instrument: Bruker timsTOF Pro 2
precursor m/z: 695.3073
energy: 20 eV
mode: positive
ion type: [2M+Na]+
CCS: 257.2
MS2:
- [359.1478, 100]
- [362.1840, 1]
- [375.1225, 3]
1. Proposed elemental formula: C19H20N4O2
